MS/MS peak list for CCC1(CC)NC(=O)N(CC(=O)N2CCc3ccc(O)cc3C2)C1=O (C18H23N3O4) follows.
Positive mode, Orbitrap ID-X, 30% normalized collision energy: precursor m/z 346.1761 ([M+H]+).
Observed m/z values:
- high: 141.1021 [C7H13N2O+],150.0913 [C9H12NO+],169.0972 [C8H13N2O2+]
- mid: 187.1078,346.1758 [C18H24N3O4+]
- low: 98.0963 [C6H12N+],121.0648 [C8H9O+],197.0920 [C9H13N2O3+],261.1396
